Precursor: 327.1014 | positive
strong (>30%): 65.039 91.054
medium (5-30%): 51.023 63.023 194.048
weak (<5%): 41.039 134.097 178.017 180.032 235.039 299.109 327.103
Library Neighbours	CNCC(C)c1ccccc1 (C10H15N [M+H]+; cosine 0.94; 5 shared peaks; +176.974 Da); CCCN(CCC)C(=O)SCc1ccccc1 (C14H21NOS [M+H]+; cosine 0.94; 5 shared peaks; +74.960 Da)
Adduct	[M+H]+
Neutral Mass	326.0934
Formula	C17H15ClN4O
Smiles	c1c(C#N)cnc(N2CCN(Cc3ccccc3)C(=O)C2)c1Cl
Instrument	Orbitrap ID-X, MSn scans merged into one pseudo-MS2
Collision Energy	merged NCE 20/30/40/60
